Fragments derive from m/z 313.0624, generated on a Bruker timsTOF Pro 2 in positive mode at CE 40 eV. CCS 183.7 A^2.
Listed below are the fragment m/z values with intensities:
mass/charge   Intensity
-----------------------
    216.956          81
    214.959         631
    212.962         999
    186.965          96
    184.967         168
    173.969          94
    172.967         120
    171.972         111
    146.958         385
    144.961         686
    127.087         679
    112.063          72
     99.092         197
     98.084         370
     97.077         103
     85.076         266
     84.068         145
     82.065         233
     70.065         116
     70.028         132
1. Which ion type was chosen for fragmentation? [M+H]+
2. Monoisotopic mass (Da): 312.0545
3. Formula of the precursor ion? C13H15Cl2N4O+
4. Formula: C13H14Cl2N4O
5. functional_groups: tertiary amine; aniline nitrogen; benzene ring; piperazine; aryl chloride
6. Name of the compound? 1-[3-(3,5-dichlorophenyl)-1,2,4-oxadiazol-5-yl]-4-methylpiperazine
7. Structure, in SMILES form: CN1CCN(c2nc(-c3cc(Cl)cc(Cl)c3)no2)CC1
